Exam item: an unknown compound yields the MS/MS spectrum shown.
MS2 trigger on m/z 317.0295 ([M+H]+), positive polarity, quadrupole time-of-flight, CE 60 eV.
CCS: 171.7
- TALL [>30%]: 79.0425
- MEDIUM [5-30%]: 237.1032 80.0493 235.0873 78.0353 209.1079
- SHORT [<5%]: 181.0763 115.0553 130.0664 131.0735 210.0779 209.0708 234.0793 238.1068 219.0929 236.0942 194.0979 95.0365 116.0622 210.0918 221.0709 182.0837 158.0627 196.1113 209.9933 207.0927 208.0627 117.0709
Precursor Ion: C15H14BrN2O+
Formula: C15H13BrN2O
Smiles: C(=O)(Nc1cc2c(cc1Br)CCC2)c1cccnc1
